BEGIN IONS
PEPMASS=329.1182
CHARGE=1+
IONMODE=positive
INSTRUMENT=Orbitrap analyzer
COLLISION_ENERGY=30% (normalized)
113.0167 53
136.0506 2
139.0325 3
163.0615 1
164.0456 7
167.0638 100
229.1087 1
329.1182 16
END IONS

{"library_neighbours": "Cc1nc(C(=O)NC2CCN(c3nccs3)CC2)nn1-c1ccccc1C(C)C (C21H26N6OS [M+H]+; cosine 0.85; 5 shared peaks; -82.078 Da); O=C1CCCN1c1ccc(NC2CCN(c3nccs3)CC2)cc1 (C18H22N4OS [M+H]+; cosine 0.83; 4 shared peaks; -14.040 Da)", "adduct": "[M+H]+", "candidate_formulas": "C17H19F3OS (+0.2 ppm), C15H16N6OS (+0.9 ppm), C12H17FN6O2S (-2.6 ppm), C10H20N2O10 (-2.7 ppm), C13H21N4O2PS (-4.1 ppm); 35 CHNOPSFCl formulas within 5 ppm", "formula": "C15H16N6OS", "fragments": "167.0638 C8H11N2S+; 139.0325 C6H7N2S+; 113.0167 C4H5N2S+", "smiles": "O=C(NC1CCN(c2nccs2)CC1)c1ccc2[nH]cnc2n1"}
